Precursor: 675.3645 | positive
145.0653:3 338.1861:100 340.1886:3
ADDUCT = [2M+H]+
NEUTRAL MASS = 337.1790
FORMULA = C20H23N3O2
SMILES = CNC(=O)c1cccc(C(=O)N2CCCC(Nc3ccccc3)C2)c1
INSTRUMENT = Bruker timsTOF Pro 2
COLLISION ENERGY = 20 eV
CCS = 247.1
